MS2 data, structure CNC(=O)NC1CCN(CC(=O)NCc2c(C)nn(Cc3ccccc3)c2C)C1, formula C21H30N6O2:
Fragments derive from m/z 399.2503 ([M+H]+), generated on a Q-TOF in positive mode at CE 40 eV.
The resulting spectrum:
* 199.124/100 "C13H15N2+"
* 91.055/70 "C7H7+"
* 156.116/6
* 113.073/2 "C5H9N2O+"
